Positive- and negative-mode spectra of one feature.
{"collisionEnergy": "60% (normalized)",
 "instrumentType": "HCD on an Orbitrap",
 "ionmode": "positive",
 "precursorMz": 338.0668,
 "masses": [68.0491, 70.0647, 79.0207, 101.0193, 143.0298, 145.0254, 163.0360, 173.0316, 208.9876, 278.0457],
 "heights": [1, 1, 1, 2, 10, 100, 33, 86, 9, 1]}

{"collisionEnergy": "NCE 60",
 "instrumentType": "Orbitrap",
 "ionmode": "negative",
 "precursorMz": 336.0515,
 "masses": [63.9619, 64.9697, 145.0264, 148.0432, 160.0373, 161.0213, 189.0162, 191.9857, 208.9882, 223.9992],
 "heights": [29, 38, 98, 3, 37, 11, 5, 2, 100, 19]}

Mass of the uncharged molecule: 337.0595 from 338.0668 as [M+H]+, 337.0588 from 336.0515 as [M-H]-.
FORMULA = C13H14F3NO4S
FRAGMENTS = from the [M-H]- precursor, 148.0432 C5H10NO2S-; 145.0264 C7H4F3-; 64.9697 HO2S-; 63.9619 O2S-
SMILES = O=C(O)CC1CCCN1S(=O)(=O)c1cccc(C(F)(F)F)c1
